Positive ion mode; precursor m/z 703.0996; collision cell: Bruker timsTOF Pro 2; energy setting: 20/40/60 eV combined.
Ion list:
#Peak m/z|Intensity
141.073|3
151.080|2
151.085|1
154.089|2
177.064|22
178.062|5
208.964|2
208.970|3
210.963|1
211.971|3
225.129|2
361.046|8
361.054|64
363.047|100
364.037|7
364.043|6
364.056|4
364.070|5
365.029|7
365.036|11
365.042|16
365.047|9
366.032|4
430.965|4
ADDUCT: [2M+Na]+
FORMULA: C13H17BrN4O2
RDBE: 7
SMILES: Cc1nc(NC(=O)NCC(=O)NCC2CC2)ccc1Br
